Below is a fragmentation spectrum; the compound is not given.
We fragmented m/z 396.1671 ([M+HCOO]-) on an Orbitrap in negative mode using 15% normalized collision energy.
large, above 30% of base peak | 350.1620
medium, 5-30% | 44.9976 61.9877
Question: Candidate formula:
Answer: C19H21N5O2
Question: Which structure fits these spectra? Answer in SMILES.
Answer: CN(C)c1cncc(OC2CCN(C(=O)c3ccc4[nH]ccc4c3)C2)n1
